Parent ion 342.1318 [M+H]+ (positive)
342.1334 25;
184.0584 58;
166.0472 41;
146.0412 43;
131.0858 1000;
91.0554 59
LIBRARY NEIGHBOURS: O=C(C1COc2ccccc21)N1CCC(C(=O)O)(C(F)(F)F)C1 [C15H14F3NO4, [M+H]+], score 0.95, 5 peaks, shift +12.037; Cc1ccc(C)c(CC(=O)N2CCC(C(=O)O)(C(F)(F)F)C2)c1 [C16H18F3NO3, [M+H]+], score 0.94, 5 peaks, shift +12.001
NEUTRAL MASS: 341.1239
CANDIDATE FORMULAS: C12H16FN7O4 (-0.8 ppm), C13H28NO3PS2 (-0.9 ppm), C17H18F3NO3 (+1.9 ppm), C12H16F5N5O (-8.7 ppm); 59 CHNOPSFCl formulas within 10 ppm
FORMULA: C17H18F3NO3
FRAGMENTS: 184.0584 C6H9F3NO2+; 166.0472 C6H7F3NO+; 146.0412 C6H6F2NO+; 131.0858 C10H11+
GROUPS: carboxylic acid, amide, benzene ring, pyrrolidine, trifluoromethyl
SMILES: O=C(C1CCCc2ccccc21)N1CCC(C(=O)O)(C(F)(F)F)C1
NAME: 1-(1,2,3,4-tetrahydronaphthalene-1-carbonyl)-3-(trifluoromethyl)pyrrolidine-3-carboxylic acid
INSTRUMENT: Bruker timsTOF Pro 2
COLLISION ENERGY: 40 eV
CCS: 171.7
